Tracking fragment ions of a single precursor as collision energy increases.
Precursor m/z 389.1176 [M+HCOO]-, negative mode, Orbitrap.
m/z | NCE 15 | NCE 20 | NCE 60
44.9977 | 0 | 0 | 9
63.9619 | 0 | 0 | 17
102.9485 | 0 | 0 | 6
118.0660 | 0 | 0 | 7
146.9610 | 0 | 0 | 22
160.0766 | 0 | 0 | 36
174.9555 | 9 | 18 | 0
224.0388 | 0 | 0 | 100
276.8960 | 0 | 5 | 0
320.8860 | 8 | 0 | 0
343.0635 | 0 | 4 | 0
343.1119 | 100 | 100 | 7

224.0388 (C10H10NO3S-) becomes the base peak at high energy, while 343.1119 (C18H19N2O3S-) holds that role at low energy.
Note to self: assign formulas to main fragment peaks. 343.1119 C18H19N2O3S-, 224.0388 C10H10NO3S-, 160.0766 C10H10NO-, 63.9619 O2S-
What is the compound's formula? C18H20N2O3S
Please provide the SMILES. CC(=O)N1CCc2cc(S(=O)(=O)NC(C)c3ccccc3)ccc21
